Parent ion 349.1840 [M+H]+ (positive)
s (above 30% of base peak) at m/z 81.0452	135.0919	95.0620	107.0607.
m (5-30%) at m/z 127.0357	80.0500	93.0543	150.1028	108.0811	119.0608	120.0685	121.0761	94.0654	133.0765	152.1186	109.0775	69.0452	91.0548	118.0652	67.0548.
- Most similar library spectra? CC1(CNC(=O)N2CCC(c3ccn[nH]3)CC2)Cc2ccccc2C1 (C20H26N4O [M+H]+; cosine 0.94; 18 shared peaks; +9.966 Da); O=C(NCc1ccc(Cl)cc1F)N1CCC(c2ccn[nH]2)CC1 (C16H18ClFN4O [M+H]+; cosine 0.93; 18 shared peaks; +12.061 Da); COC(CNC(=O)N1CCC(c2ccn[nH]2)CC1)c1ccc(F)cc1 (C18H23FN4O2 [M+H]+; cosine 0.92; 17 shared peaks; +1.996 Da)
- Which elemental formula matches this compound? C18H22F2N4O
- Precursor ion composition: C18H23F2N4O+
- Assign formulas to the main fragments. 135.0919 C8H11N2+, 127.0357 C7H5F2+, 107.0607 C6H7N2+, 81.0452 C4H5N2+, 80.0500 C5H6N+
- Structure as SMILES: CC(CNC(=O)N1CCC(c2ccn[nH]2)CC1)c1ccc(F)cc1F
- Instrument: Bruker timsTOF Pro 2
- Collision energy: 60 eV
- Collision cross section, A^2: 174.0
